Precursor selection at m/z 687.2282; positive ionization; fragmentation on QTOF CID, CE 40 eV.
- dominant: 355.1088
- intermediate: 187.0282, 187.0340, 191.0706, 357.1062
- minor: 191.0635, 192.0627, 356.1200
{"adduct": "[2M+Na]+", "formula": "C17H20N2O3S", "smiles": "Cc1ccc2nc(NC(=O)CC3(CC(=O)O)CCCC3)sc2c1"}
